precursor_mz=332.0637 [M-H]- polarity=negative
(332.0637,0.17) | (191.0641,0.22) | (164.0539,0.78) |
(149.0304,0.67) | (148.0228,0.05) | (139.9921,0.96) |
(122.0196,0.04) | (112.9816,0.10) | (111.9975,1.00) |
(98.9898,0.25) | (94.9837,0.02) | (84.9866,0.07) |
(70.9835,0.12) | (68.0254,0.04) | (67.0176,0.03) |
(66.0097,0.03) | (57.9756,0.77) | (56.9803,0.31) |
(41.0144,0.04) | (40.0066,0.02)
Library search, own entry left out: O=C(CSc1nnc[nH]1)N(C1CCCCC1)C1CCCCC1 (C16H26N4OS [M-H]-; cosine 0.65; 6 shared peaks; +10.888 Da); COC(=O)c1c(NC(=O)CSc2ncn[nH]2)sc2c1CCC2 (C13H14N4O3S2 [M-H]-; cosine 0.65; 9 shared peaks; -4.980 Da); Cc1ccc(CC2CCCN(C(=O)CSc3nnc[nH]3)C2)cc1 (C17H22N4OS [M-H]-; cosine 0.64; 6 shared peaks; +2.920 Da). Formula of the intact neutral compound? C14H15N5OS2. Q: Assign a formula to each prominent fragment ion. 164.0539 C9H10NS-; 149.0304 C8H7NS-; 139.9921 C4H2N3OS-; 111.9975 C3H2N3S-; 57.9756 CNS-. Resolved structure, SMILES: CC1CCc2c(sc(NC(=O)CSc3ncn[nH]3)c2C#N)C1. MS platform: Orbitrap ID-X, MSn scans merged into one pseudo-MS2. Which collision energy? merged NCE 20/30/40/60.
